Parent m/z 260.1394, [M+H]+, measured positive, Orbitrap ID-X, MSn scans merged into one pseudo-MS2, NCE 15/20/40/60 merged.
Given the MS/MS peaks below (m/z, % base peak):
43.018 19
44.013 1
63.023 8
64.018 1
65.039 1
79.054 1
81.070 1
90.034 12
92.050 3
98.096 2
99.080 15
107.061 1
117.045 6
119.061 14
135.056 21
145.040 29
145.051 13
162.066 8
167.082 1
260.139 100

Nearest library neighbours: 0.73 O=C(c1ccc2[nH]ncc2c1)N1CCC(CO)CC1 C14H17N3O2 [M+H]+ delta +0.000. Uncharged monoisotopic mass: 259.1321. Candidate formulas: C14H17N3O2 (+0.2 ppm), C6H19ClFN7O (-0.9 ppm), C11H21ClF3N (+2.6 ppm), C9H18ClN7 (+3.5 ppm), C11H18FN3O3 (-4.2 ppm); 7 CHNOPSFCl formulas within 5 ppm. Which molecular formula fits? C14H17N3O2. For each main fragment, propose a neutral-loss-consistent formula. 162.066 C8H8N3O+, 145.040 C8H5N2O+, 119.061 C7H7N2+, 117.045 C7H5N2+, 99.080 C6H11O+, 92.050 C6H6N+, 63.023 C5H3+, 43.018 C2H3O+. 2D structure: O1CCC(C)(NC(=O)c2cccc3[nH]ncc23)C1C.
